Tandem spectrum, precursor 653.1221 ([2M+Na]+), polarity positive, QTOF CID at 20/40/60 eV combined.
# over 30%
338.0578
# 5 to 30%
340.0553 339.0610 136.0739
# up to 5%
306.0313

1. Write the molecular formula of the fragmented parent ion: C28H30Cl2F2N2NaO8+
2. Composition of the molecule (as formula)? C14H15ClFNO4
3. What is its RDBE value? 7
4. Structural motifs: carboxylic acid; amide; methoxy; benzene ring; pyrrolidine; aryl fluoride; aryl chloride
5. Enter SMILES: COCC1(C(=O)O)CCCN1C(=O)c1c(F)cccc1Cl
6. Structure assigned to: 1-(2-chloro-6-fluorobenzoyl)-2-(methoxymethyl)pyrrolidine-2-carboxylic acid
